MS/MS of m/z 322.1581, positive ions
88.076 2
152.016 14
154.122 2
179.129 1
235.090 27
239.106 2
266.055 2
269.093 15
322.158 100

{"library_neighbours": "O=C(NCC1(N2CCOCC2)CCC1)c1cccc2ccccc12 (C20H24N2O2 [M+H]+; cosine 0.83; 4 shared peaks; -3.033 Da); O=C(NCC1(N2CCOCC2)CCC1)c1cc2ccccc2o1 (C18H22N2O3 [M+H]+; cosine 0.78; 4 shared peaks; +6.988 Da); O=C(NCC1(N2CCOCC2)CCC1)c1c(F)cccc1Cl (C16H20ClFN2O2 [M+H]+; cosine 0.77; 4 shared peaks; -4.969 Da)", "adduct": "[M+H]+", "formula": "C16H23N3O2S", "fragments": "235.090 C12H15N2OS+, 152.016 C7H6NOS+", "smiles": "CSc1ncccc1C(=O)NCC1(N2CCOCC2)CCC1", "instrument": "Orbitrap ID-X", "collision_energy": "NCE 20%"}
